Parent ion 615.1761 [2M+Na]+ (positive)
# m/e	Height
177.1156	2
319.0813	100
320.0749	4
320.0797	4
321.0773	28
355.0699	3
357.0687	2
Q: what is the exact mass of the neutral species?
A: 296.0928
Q: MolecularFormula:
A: C14H17ClN2O3
Q: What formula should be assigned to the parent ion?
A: C28H34Cl2N4NaO6+
Q: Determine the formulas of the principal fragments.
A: 319.0813 C14H17ClN2NaO3+
Q: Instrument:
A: Bruker timsTOF Pro 2
Q: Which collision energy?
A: 40 eV
Q: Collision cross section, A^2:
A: 229.9
